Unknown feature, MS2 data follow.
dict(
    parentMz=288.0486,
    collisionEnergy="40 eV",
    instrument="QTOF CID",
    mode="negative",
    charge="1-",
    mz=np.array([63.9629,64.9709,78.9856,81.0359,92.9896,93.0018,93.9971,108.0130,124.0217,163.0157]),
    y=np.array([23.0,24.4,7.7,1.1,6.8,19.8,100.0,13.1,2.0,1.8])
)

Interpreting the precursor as [M-H]- gives M = 288.0486 + 1.0073, i.e. 289.0559 Da.
We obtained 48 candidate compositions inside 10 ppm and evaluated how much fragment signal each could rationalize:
C10H15N3O3S2 +1.4 ppm, 100%
C7H13F2N3O5S +5.1 ppm, 100%
C12H16ClNO3S +6.7 ppm, 100%
Parsimony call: C10H15N3O3S2 (+1.4 ppm, RDBE 5) beats C7H13F2N3O5S, which covers the fragments equally but needs more heteroatom kinds.
Formulas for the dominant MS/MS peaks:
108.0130 C2H6NO2S-, loss of C8H8N2OS
93.9971 CH4NO2S-, loss of C9H10N2OS
93.0018 C2H5O2S-, loss of C8H9N3OS
92.9896 CH3NO2S-, loss of C9H11N2OS
78.9856 CH3O2S-, loss of C9H11N3OS
64.9709 HO2S-, loss of C10H13N3OS
63.9629 O2S-, loss of C10H14N3OS
Putative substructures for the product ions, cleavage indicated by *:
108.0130 *CS(=O)(=O)NC
93.9971 *S(=O)(=O)NC
93.0018 *CCS(*)(=O)=O
92.9896 *S(=O)(=O)NC
The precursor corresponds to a C10H15N3O3S2 species with structure C(=O)(NCCS(=O)(=O)NC)c1csc(C2CC2)n1.
Be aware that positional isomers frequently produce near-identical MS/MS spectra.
